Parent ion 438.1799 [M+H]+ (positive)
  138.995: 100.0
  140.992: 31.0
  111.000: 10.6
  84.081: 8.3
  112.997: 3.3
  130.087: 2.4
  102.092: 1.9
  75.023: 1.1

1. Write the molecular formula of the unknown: C21H28ClN3O5
2. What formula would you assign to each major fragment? 138.995 C7H4ClO+; 111.000 C6H4Cl+; 84.081 C5H10N+
3. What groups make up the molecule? carboxylic acid, amide, lactam, benzene ring, aryl chloride
4. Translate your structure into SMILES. C(NC(=O)c1ccccc1Cl)(C(=O)NC1CCN(C(C(=O)O)C(C)C)C1=O)C(C)C
5. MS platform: Bruker timsTOF Pro 2
6. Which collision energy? 60 eV
7. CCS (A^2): 204.4
